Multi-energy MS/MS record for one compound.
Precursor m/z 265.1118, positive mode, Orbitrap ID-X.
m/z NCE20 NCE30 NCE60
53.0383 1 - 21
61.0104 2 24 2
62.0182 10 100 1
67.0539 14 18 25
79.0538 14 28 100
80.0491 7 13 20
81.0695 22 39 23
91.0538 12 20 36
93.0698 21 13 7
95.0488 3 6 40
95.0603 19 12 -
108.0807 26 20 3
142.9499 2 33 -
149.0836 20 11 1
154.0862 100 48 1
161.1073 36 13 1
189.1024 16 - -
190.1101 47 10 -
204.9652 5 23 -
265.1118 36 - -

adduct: [M+H]+
fragments: 108.0807 C7H10N+; 80.0491 C5H6N+; 62.0182 C2H6S+; 61.0104 C2H5S+; 53.0383 C4H5+
formula: C12H16N4OS
smiles: CSCc1cn(Cc2noc3c2CCCC3)nn1
